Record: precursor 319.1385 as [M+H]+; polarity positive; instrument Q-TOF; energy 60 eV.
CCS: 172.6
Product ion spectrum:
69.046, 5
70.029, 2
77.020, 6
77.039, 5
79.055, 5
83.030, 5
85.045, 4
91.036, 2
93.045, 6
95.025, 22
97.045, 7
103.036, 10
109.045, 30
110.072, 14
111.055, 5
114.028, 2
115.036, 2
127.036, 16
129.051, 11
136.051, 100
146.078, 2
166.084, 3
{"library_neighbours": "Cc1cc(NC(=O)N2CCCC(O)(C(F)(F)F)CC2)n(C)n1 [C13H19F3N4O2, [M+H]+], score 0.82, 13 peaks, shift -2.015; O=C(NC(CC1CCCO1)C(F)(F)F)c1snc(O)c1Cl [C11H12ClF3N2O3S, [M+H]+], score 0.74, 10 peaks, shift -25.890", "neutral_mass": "318.1304", "formula": "C13H17F3N4O2", "groups": "alcohol; urea; pyrimidine; trifluoromethyl", "smiles": "Cc1nccc(NC(=O)N2CCCC(O)(C(F)(F)F)CC2)n1"}
